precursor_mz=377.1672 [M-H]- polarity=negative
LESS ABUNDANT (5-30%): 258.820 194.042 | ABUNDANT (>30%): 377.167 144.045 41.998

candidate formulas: C20H24F2N2O3 (-2.7 ppm), C11H26N10OS2 (+3.2 ppm), C19H32Cl2O3 (+4.3 ppm); 40 CHNOPSFCl formulas within 5 ppm
formula: C20H24F2N2O3
precursor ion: C20H23F2N2O3-
diagnostic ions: 41.998 = cyanate
name: HPGDS inhibitor 2
smiles: CC(C)(O)C1CCC(NC(=O)c2cnc3cc(OC(F)F)ccc3c2)CC1
instrument: Orbitrap ID-X
collision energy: NCE 30%
